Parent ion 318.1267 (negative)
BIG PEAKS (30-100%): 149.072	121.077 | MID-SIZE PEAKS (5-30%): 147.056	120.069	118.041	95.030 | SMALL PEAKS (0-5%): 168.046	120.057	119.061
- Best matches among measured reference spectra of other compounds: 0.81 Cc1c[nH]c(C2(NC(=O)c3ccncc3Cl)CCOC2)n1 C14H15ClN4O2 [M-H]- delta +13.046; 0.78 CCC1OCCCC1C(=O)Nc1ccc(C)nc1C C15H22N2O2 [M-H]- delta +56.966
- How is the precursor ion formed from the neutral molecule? [M-H]-
- Formula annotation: C16H18FN3O3
- Key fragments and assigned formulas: 149.072 C8H9N2O-; 147.056 C8H7N2O-; 121.077 C7H9N2-; 120.069 C7H8N2-; 120.057 C6H6N3-; 119.061 C7H7N2-; 118.041 C6H4N3-; 95.030 C6H4F-
- Rings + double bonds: 9
- SMILES: COc1ccc(F)cc1C(=O)NC1(c2nc(C)c[nH]2)CCOC1
- Instrument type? Bruker timsTOF Pro 2
- Energy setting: 40 eV
- CCS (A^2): 176.2
